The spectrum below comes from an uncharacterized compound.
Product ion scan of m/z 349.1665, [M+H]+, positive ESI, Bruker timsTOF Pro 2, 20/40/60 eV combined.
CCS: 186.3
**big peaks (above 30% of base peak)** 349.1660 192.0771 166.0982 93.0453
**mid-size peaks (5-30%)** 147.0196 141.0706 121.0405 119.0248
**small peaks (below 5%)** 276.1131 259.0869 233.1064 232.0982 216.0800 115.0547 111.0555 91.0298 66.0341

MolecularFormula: C20H20N4O2. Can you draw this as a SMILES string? CN(C)C(=O)c1cc(NC(=O)NCc2ccc3ccccc3c2)ccn1.
